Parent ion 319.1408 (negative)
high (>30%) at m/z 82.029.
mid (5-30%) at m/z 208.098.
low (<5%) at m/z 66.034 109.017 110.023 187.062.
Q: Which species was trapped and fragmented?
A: [M+HCOO]-
Q: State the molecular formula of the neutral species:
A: C14H18N4O2
Q: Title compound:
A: 3-[(5-methyl-1,2-oxazol-3-yl)methyl]-1-[2-(phenylamino)ethyl]urea
Q: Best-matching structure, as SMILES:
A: Cc1cc(CNC(=O)NCCNc2ccccc2)no1
Q: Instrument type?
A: Bruker timsTOF Pro 2
Q: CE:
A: 40 eV
Q: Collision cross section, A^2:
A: 175.0
